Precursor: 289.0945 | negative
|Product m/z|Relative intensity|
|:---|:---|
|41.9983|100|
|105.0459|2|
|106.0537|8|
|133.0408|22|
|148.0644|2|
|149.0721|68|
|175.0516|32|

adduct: [M-H]-
formula: C13H14N4O4
fragments: 175.0516 C9H7N2O2-; 149.0721 C8H9N2O-; 133.0408 C7H5N2O-; 106.0537 C6H6N2-; 41.9983 CNO-
diagnostic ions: 41.9983 = cyanate
smiles: CC(=O)Nc1ccc(NC(=O)CN2CC(=O)NC2=O)cc1
instrument: Orbitrap ID-X
collision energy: 60% (normalized)
